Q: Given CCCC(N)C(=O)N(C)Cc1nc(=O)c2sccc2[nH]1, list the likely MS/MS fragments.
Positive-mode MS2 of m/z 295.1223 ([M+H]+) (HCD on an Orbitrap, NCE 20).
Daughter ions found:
above 30% of base peak: m/z 196.0538 [C8H10N3OS+]
5-30%: m/z 72.0805 [C4H10N+]; 206.0383 [C9H8N3OS+]
below 5%: m/z 153.0116 [C6H5N2OS+]
